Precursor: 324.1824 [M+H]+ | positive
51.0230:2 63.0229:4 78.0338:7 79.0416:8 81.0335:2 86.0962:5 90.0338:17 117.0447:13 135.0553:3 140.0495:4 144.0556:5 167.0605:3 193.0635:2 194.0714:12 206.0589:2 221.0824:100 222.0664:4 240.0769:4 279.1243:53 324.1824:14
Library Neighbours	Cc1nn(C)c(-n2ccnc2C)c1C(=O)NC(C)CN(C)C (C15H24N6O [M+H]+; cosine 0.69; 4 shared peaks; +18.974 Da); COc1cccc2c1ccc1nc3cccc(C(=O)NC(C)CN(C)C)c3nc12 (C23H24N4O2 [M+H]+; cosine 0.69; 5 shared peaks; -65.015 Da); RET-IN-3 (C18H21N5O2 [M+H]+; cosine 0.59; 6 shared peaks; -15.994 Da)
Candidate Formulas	C18H21N5O (+1.6 ppm), C10H22F5N5O (+2.1 ppm), C14H26FNO6 (+2.2 ppm); 11 CHNOPSFCl formulas within 5 ppm
Formula	C18H21N5O
Precursor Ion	C18H22N5O+
Fragments	279.1243 C16H15N4O+; 221.0824 C13H9N4+; 117.0447 C7H5N2+
Smiles	CC(CN(C)C)NC(=O)c1cccc2[nH]c(-c3ccncc3)nc12
Instrument	Orbitrap ID-X, MSn scans merged into one pseudo-MS2
Collision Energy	NCE 20/30/40/60 merged
